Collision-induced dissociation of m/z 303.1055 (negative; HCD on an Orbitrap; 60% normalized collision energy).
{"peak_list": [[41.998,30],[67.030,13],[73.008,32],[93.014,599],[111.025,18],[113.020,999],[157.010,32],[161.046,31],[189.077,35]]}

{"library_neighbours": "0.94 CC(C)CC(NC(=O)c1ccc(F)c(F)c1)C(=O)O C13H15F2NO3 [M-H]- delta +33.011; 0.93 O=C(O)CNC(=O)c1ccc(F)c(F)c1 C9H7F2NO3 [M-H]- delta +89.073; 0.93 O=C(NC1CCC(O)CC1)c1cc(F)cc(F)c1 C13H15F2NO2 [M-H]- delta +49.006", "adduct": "[M-H]-", "formula": "C15H14F2N4O", "fragments": "189.077 C9H9N4O-, 161.046 C7H5N4O-, 113.020 C6H3F2-, 93.014 C6H2F-, 73.008 C6H-", "diagnostic_ions": "41.998 = cyanate", "smiles": "O=C(Nc1cnc(N2CCCC2)nc1)c1cc(F)cc(F)c1", "name": "3,5-DIFLUORO-N-[2-(PYRROLIDIN-1-YL)PYRIMIDIN-5-YL]BENZAMIDE"}
